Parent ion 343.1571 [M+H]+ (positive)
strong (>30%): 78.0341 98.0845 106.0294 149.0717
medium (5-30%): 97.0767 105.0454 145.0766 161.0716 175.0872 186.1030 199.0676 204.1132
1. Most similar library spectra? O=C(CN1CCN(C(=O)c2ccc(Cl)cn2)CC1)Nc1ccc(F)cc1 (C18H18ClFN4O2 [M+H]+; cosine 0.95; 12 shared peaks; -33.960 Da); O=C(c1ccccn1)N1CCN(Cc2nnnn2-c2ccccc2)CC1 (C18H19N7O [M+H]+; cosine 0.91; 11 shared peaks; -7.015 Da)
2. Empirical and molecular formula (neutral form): C18H19FN4O2
3. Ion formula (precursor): C18H20FN4O2+
4. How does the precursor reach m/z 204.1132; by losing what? C7H6FNO
5. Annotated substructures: amide, tertiary amine, benzene ring, pyridine, piperazine, aryl fluoride
6. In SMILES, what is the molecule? O=C(CN1CCN(C(=O)c2ccccn2)CC1)Nc1ccc(F)cc1
7. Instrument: Bruker timsTOF Pro 2
8. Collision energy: 40 eV
9. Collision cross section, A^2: 182.9
